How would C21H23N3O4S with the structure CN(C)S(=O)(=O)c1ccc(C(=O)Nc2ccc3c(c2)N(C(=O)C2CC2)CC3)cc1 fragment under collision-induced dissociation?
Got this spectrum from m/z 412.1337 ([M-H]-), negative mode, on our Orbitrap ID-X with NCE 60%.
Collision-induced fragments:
108.0119 [999](C2H6NO2S-) 141.0009 [855](C6H5O2S-) 139.9931 [733] 159.0557 [467](C9H7N2O-) 235.0869 [456](C15H11N2O-) 304.1209 [454](C19H16N2O2-) 63.9619 [369](O2S-) 303.1130 [223](C19H15N2O2-) 227.0819 [196](C13H11N2O2-) 336.1110 [174] 236.0947 [166] 64.9697 [143](HO2S-) 157.0399 [81](C9H5N2O-) 41.9981 [65](CNO-) 209.0847 [43] 184.0433 [42](C8H10NO2S-) 229.0979 [31](C13H13N2O2-)
